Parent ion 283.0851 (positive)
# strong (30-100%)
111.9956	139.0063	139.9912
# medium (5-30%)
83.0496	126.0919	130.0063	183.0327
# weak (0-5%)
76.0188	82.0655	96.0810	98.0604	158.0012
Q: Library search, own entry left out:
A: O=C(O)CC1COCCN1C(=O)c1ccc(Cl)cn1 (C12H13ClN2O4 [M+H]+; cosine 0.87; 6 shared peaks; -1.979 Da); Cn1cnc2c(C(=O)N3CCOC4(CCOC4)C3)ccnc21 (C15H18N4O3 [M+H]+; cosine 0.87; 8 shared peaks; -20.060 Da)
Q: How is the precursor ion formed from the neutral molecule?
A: [M+H]+
Q: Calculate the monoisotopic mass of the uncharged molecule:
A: 282.0771
Q: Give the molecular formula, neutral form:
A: C13H15ClN2O3
Q: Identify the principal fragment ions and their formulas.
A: 183.0327 C8H8ClN2O+, 139.9912 C6H3ClNO+, 139.0063 C6H4ClN2+, 111.9956 C5H3ClN+, 83.0496 C5H7O+
Q: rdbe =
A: 7
Q: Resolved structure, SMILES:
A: O=C(c1ccc(Cl)cn1)N1CCOCC12CCOC2
Q: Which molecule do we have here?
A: 6-(5-chloropyridine-2-carbonyl)-2,9-dioxa-6-azaspiro[4.5]decane
Q: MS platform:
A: Bruker timsTOF Pro 2
Q: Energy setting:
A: 40 eV
